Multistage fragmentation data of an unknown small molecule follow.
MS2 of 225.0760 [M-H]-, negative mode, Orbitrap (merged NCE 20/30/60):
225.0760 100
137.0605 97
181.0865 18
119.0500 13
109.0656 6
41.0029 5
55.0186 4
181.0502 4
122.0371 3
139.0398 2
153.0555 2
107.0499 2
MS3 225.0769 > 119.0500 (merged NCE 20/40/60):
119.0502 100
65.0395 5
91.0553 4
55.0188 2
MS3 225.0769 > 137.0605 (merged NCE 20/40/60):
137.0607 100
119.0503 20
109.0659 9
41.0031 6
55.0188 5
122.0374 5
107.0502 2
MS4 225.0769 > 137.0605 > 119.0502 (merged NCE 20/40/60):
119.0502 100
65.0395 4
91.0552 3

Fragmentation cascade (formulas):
C11H13O5- -(C3H6O4)-> C8H7O-
C11H13O5- -(C3H4O3)-> C8H9O2- -(H2O)-> C8H7O-
Write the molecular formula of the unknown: C11H14O5. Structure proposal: CC1(O)c2oc(=O)c(C)c(O)c2COC1C.
